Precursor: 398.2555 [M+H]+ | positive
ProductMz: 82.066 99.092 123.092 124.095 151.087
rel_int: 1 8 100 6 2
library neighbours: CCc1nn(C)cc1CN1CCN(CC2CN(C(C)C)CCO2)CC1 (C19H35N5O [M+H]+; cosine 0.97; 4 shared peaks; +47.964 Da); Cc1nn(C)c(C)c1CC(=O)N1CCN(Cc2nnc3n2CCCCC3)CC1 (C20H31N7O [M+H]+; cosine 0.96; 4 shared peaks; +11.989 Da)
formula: C22H31N5O2
fragments: 123.092 C7H11N2+, 99.092 C5H11N2+
groups: amide; tertiary amine; benzene ring; piperazine; pyrazole
smiles: Cc1cccc(NC(=O)CN2CCN(C(=O)Cc3c(C)nn(C)c3C)CC2)c1C
instrument: Bruker timsTOF Pro 2
collision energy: 60 eV
ccs: 198.0
